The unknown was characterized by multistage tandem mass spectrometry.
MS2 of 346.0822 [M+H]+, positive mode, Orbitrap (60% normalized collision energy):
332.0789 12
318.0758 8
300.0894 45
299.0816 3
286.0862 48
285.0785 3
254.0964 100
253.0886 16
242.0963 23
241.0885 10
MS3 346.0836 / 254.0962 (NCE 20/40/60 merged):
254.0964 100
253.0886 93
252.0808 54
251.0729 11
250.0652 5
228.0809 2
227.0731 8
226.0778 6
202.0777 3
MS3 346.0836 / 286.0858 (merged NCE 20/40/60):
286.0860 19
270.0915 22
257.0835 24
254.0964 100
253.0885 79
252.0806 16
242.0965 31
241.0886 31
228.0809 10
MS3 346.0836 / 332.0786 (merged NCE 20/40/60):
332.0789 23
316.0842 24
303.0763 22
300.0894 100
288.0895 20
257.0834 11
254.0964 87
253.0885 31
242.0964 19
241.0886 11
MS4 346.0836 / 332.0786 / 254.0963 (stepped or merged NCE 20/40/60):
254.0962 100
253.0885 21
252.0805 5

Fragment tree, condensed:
C19H12N3O4+, minus N2O4 gives C19H12N+
C19H12N3O4+, minus N2O2 gives C19H12NO2+
C19H12N3O4+, minus N gives C19H12N2O4+, minus NO4 gives C19H12N+
Question: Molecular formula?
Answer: C19H11N3O4
Question: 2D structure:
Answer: c1cc([N+](=O)[O-])cc2c(-c3ccccc3)nc3cc([N+](=O)[O-])ccc3c12
